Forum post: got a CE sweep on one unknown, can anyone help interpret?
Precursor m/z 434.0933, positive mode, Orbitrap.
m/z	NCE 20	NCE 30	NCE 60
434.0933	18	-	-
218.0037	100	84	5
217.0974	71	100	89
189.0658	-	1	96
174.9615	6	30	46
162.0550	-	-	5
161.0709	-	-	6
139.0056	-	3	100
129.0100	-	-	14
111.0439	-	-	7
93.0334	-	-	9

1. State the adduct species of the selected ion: [M+H]+
2. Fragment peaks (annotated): 218.0037 C8H9ClNO2S+; 217.0974 C12H13N2O2+; 189.0658 C10H9N2O2+; 174.9615 C6H4ClO2S+
3. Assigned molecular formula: C20H20ClN3O4S
4. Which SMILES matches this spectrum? CCOc1ccc(-c2ccc(OCCNS(=O)(=O)c3ccccc3Cl)nn2)cc1
